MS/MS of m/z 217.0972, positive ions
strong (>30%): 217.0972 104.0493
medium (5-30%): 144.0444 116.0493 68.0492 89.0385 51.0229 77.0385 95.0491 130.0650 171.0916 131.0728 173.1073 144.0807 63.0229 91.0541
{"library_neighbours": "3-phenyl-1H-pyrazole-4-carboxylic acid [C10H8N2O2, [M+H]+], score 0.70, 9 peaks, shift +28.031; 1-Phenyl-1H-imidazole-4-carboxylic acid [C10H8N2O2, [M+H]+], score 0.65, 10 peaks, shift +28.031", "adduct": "[M+H]+", "formula": "C12H12N2O2", "fragments": "173.1073 C11H13N2+; 171.0916 C11H11N2+; 77.0385 C6H5+", "smiles": "CCc1[nH]c(-c2ccccc2)nc1C(=O)O", "instrument": "Orbitrap ID-X, MSn scans merged into one pseudo-MS2", "collision_energy": "NCE 20/40/45/60 merged"}
